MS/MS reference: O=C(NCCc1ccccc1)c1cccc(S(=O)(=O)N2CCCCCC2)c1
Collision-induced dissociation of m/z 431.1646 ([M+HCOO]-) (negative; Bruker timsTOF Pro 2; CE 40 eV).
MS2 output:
strong (>30%): 162.060 385.160
medium (5-30%): 238.091
Ion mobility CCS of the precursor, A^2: 202.8
